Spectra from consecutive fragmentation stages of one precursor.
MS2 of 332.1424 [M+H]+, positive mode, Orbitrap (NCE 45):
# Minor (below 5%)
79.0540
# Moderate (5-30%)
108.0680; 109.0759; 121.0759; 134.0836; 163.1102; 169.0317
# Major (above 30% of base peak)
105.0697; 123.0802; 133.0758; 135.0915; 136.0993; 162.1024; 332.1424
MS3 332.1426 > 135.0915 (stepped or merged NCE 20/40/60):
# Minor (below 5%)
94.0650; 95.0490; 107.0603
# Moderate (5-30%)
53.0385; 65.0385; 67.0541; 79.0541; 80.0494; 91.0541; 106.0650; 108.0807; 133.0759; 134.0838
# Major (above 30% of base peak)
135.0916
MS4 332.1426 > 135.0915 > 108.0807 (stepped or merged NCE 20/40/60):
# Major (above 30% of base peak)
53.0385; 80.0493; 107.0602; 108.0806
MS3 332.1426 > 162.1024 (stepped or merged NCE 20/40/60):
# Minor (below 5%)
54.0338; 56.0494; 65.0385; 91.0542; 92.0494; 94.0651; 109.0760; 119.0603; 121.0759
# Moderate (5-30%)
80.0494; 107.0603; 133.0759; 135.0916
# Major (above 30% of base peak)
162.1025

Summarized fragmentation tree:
C17H22N3O2S+ -(C9H11NO2S)-> C8H11N2+ -(CHN)-> C7H10N+
C17H22N3O2S+ -(C8H10O2S)-> C9H12N3+
Formula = C17H21N3O2S
Smiles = c12nn3c(c1CCC2)CN(S(=O)(=O)c1cc(C)ccc1C)CC3
